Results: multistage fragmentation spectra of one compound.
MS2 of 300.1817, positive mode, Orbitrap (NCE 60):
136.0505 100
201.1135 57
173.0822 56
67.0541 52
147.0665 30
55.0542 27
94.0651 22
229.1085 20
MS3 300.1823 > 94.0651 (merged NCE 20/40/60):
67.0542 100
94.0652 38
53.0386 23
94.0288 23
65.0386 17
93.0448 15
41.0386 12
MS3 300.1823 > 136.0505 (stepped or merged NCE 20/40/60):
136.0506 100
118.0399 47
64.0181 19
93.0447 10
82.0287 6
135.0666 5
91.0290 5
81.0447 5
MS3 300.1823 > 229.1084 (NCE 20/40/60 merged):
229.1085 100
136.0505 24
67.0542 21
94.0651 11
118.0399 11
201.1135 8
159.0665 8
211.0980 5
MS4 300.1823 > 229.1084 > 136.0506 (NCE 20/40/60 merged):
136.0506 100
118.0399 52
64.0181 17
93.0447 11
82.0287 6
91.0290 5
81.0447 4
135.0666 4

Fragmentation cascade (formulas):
C16H22N5O+ -(C10H14N4O)-> C6H8N+
C16H22N5O+ -(C4H9N)-> C12H13N4O+
1. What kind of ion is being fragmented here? [M+H]+
2. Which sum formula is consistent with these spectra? C16H21N5O
3. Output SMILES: O=C(NCC1CC1)C1CCCN(c2ncnc3[nH]ccc23)C1
